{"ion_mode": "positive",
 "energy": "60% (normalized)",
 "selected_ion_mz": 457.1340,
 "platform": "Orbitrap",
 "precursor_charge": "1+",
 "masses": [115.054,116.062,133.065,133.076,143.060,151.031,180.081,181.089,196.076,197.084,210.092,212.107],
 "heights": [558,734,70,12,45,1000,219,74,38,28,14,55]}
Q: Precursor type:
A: [M+H]+
Q: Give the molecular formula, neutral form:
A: C24H25ClN2O3S
Q: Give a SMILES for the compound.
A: COc1ccc(S(=O)(=O)Nc2ccccc2CN(C)CC=Cc2ccc(Cl)cc2)cc1
Q: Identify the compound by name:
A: kn-92
